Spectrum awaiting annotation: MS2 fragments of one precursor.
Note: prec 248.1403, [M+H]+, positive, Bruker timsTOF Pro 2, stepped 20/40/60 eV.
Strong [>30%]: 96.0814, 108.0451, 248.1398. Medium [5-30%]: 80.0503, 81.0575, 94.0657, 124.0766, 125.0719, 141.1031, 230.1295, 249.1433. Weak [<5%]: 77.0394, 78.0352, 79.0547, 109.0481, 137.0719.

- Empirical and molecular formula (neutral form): C13H17N3O2
- Structure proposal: O=C(NCc1ccc[nH]c1=O)C12CCC1CNC2
